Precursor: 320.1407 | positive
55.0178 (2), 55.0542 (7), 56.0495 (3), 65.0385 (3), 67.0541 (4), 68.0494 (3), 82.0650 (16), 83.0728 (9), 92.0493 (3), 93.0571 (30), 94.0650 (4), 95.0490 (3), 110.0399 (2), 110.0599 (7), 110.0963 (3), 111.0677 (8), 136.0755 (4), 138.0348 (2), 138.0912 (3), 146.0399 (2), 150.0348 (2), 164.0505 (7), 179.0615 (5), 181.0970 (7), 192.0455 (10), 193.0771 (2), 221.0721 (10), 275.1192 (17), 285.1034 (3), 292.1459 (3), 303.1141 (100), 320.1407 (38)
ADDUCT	[M+H]+
NEUTRAL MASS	319.1332
FORMULA	C16H18FN3O3
FRAGMENTS	303.1141 C16H16FN2O3+; 275.1192 C15H16FN2O2+; 221.0721 C11H10FN2O2+; 192.0455 C10H7FNO2+; 111.0677 C6H9NO+; 93.0571 C6H7N+; 83.0728 C5H9N+; 82.0650 C5H8N+
SMILES	NC(=O)C1CCN(C2CC(=O)N(c3cccc(F)c3)C2=O)CC1
INSTRUMENT	Orbitrap ID-X, MSn scans merged into one pseudo-MS2
COLLISION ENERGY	NCE 20/30/40/60 merged
